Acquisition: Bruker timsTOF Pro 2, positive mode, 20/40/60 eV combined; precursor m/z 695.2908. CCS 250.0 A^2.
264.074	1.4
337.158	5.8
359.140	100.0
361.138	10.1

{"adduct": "[2M+Na]+", "formula": "C17H24N2O3S"}
